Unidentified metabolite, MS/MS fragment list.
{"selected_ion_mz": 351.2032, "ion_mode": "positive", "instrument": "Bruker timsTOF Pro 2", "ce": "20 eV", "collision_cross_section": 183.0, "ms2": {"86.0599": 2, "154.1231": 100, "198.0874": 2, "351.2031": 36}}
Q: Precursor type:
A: [M+H]+
Q: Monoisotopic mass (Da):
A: 350.1954
Q: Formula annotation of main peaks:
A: 154.1231 C9H16NO+
Q: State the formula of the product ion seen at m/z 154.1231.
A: C9H16NO+
Q: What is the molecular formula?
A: C17H26N4O4
Q: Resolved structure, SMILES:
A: Cc1noc(COC2CN(C(=O)C3COCCN3CC3CCC3)C2)n1
